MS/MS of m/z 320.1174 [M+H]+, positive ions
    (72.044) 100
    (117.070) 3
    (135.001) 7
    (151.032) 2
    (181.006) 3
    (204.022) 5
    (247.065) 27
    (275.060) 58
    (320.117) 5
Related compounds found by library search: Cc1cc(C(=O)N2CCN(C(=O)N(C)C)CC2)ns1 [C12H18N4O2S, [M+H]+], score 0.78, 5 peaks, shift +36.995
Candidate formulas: C14H17N5O2S (-0.5 ppm), C12H19FN3O4P (+1.3 ppm), C7H20ClFN7O2P (+3.9 ppm), C11H24ClFNO4P (-4.5 ppm); 28 CHNOPSFCl formulas within 5 ppm
Identify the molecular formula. C14H17N5O2S
Any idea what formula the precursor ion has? C14H18N5O2S+
Which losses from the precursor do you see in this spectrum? C2H7N (dimethylamine or ethylamine) to 275.060
Key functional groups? amide, urea, piperazine, thiophene, pyrimidine
Elucidated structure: CN(C)C(=O)N1CCN(C(=O)c2ncnc3ccsc23)CC1
MS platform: Orbitrap ID-X
Which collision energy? NCE 30
